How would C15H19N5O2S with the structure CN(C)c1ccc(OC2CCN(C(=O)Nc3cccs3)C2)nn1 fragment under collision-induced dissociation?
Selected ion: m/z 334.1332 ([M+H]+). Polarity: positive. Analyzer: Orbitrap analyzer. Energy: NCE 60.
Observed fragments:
peak_mz	int (%)	assignment
70.0647	100	C4H8N+
140.0815	42	C6H10N3O+
96.0440	20	C5H6NO+
125.0705	7
125.0580	6	C5H7N3O+
68.0491	6	C4H6N+
69.0331	4	C4H5O+
41.0384	3	C3H5+
97.0392	2	C4H5N2O+
192.1128	2	C10H14N3O+
80.0127	2	C4H2NO+
111.0675	2
